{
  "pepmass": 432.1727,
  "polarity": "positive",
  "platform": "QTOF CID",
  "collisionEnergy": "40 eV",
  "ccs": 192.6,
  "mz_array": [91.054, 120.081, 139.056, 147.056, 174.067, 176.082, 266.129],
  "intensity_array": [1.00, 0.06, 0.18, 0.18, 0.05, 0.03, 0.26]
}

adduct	[M+H]+
neutral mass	431.1645
formula	C25H22FN3O3
fragments	147.056 C8H7N2O+, 139.056 C8H8FO+, 120.081 C8H10N+, 91.054 C7H7+
smiles	COc1ccc(CC(=O)N(Cc2ccccc2)Cc2nc3ccccc3c(=O)[nH]2)cc1F
